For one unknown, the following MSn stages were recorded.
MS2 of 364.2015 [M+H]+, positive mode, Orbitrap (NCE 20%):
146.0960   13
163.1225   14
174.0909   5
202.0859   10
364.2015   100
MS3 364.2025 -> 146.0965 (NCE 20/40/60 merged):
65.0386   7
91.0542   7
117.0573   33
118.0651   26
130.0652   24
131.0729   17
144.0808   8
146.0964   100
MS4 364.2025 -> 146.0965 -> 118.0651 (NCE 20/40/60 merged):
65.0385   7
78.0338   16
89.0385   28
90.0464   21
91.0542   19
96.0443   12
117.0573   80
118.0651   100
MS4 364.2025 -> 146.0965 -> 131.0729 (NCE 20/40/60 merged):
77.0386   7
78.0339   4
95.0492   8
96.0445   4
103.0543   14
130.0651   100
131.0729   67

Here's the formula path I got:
C22H26N3O2+ -(C12H14N2O2)-> C10H12N+ -(C2H4)-> C8H8N+
C22H26N3O2+ -(C12H14N2O2)-> C10H12N+ -(CH3)-> C9H9N+
- Provide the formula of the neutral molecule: C22H25N3O2
- Propose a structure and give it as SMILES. CCOc1cccc2[nH]cc(CC(=O)NCC3(c4ccccn4)CCC3)c12
